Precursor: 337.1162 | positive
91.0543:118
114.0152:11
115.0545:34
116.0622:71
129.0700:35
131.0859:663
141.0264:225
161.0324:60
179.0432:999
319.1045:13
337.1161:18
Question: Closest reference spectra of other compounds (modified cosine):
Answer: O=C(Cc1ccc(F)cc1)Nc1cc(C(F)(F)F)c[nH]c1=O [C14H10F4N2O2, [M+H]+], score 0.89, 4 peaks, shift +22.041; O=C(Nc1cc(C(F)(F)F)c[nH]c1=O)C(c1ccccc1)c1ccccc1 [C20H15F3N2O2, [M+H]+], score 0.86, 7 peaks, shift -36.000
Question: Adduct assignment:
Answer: [M+H]+
Question: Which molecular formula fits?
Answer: C17H15F3N2O2
Question: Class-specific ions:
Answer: 91.0543 = benzyl/tropylium
Question: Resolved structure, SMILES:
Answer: C1Cc2ccc(CC(=O)Nc3cc(C(F)(F)F)c[nH]c3=O)cc2C1
Question: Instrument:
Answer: Bruker timsTOF Pro 2
Question: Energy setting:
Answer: stepped 20/40/60 eV
Question: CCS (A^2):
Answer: 174.8
